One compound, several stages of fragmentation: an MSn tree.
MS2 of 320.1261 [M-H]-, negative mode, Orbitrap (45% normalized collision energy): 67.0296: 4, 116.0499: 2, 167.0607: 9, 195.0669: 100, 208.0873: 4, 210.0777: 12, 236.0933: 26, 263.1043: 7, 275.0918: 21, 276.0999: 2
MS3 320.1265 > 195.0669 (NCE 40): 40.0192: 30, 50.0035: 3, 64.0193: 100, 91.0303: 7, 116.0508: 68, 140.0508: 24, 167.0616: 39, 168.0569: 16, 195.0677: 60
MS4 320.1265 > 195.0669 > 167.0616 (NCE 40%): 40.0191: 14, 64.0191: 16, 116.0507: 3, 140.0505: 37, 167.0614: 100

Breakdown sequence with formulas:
C16H14N7O- -(C5H7N3O)-> C11H7N4- -(N2)-> C11H7N2-
{"formula": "C16H15N7O", "smiles": "OCCn1cc(Nc2ccc3nnc(-c4ccccc4)n3n2)cn1"}
